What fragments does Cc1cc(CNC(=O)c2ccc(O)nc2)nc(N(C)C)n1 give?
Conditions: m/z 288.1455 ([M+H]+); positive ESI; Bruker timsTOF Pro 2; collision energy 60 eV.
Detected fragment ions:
173.070 6
166.123 10
165.114 24
151.099 51
150.103 11
145.077 28
138.103 11
134.071 12
131.061 100
122.071 11
122.024 83
107.060 8
104.050 19
95.061 47
94.029 90
92.050 12
80.049 7
79.018 6
71.061 9
66.034 12
